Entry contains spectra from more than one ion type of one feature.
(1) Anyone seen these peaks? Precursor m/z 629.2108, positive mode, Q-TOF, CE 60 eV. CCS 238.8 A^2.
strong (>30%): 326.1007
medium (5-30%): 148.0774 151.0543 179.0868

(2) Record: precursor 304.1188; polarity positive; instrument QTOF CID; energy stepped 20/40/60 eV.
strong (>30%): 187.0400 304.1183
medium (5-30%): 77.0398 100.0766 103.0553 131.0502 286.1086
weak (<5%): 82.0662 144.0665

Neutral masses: 303.1108 from 629.2108 as [2M+Na]+; 303.1115 from 304.1188 as [M+H]+.
- Which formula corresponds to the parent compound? C16H17NO5
- What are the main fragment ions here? from the [2M+Na]+ precursor, 326.1007 C16H17NNaO5+, 148.0774 C9H10NO+
- Deduced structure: c1cc(Oc2ccccc2)oc1C(=O)N1CC(O)CC1CO
- Proper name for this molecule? (3S,5S)-5-(hydroxymethyl)-1-(5-phenoxyfuran-2-carbonyl)pyrrolidin-3-ol
